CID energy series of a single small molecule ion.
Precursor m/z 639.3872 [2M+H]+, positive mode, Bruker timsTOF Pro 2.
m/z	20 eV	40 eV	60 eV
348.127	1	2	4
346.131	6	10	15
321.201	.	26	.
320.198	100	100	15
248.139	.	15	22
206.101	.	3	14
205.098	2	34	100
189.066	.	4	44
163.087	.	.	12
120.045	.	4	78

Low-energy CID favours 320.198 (C17H26N3O3+), whereas high-energy CID favours 205.098 (C11H13N2O2+).
formula: C17H25N3O3
smiles: c1cc(NC(=O)NC(C)C)ccc1C(=O)N1CCOCC1(C)C
